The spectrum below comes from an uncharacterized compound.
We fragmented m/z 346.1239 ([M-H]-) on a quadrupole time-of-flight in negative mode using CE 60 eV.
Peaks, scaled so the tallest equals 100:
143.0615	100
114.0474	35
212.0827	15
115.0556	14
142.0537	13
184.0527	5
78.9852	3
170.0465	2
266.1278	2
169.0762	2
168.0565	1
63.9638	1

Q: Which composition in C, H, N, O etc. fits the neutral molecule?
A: C17H21N3O3S
Q: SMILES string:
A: O=S(C)(=O)C1CCCC(NC(=O)c2c[nH]nc2-c2ccccc2)C1
